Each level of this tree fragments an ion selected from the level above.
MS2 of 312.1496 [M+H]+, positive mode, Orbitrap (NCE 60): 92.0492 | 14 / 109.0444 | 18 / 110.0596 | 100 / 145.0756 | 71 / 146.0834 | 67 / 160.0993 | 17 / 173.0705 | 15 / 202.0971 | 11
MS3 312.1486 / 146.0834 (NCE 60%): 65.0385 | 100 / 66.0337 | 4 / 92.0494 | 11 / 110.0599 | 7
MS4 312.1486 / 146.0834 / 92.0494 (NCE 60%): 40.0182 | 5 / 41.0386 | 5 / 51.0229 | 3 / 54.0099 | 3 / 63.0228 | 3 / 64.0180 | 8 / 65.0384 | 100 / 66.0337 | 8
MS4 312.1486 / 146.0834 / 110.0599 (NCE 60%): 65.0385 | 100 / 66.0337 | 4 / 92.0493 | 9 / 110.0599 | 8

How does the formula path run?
C18H19FN3O+, minus C9H9FNO gives C9H10N2+
{"formula": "C18H18FN3O", "smiles": "Cc1ccc2nc(C)c(C(=O)N(C)Cc3ccc(F)cc3)n2c1"}
